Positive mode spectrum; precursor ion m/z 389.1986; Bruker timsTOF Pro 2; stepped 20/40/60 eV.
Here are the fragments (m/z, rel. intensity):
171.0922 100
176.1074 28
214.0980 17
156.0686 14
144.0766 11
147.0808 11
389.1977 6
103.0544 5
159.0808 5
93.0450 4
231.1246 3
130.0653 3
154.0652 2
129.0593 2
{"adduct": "[M+H]+", "neutral_mass": "388.1899", "precursor_ion": "C23H25N4O2+", "formula": "C23H24N4O2", "rdbe": "14", "smiles": "CC(NC(=O)N1CC=C(c2ccc(O)cc2)CC1)c1ccccc1-n1cccn1"}
